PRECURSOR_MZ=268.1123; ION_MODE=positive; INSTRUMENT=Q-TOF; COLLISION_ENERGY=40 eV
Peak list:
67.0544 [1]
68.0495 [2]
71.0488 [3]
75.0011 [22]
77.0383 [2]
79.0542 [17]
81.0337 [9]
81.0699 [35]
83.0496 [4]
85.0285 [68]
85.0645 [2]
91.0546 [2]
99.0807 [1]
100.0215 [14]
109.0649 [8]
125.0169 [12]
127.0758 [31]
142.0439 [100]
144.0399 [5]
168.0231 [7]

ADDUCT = [M+H]+
FORMULA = C12H17N3O2S
SMILES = O=C(CCC1CCCO1)Nc1nnc(C2CC2)s1
